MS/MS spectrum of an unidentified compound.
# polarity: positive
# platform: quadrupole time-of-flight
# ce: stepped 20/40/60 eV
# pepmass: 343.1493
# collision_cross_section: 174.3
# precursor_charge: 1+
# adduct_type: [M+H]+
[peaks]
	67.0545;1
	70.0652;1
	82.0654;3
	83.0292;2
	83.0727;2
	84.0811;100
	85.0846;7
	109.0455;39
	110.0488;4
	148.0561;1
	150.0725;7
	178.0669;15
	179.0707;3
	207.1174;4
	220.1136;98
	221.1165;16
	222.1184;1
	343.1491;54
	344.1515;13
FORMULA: C16H23FN2O3S
SMILES: CCS(=O)(=O)N(C)C1CCN(C(=O)Cc2cccc(F)c2)CC1
